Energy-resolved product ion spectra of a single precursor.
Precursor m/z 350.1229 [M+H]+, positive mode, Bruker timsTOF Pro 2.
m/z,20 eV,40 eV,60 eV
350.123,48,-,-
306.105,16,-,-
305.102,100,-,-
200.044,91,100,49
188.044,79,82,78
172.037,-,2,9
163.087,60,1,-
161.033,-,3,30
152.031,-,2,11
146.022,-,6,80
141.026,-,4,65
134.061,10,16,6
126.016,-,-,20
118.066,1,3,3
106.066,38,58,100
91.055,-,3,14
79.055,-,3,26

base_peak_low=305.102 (C15H12F3N4+); base_peak_high=106.066 (C7H8N+)
1. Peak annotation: 305.102 C15H12F3N4+, 200.044 C8H5F3N3+, 188.044 C7H5F3N3+, 163.087 C9H11N2O+, 134.061 C8H8NO+, 106.066 C7H8N+, 91.055 C7H7+
2. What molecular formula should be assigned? C16H14F3N5O
3. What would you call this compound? 2-phenyl-2-({[6-(trifluoromethyl)-[1,2,4]triazolo[4,3-a]pyridin-3-yl]methyl}amino)acetamide
4. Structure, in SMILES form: NC(=O)C(NCc1nnc2ccc(C(F)(F)F)cn12)c1ccccc1
